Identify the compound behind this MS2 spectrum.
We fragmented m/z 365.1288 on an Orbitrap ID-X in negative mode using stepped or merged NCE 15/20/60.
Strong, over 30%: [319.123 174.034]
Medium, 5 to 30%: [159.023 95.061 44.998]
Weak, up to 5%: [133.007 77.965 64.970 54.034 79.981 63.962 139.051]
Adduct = [M+HCOO]-
Neutral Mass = 320.1307
Precursor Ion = C16H21N4O4S-
Fragments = 319.123 C15H19N4O2S-; 174.034 C5H8N3O2S-; 159.023 C5H7N2O2S-; 95.061 C5H7N2-
Neutral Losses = CH2O2 (formic acid from the adduct) to 319.123
Formula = C15H20N4O2S
Rdbe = 8
Groups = secondary amine, sulfonamide, benzene ring, pyrazole
Smiles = O=S(=O)(NCC1Cc2ccccc2CN1)c1cn(C)nc1C
